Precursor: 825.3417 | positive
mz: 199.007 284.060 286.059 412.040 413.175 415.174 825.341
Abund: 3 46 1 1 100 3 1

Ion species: [2M+H]+
What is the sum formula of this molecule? C19H28N2O6S
Deduced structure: CCC1CN(C(=O)c2cc(S(=O)(=O)N3CCOCC3)ccc2OC)CCCO1
Instrument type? Bruker timsTOF Pro 2
CE: stepped 20/40/60 eV
Collision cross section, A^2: 268.5
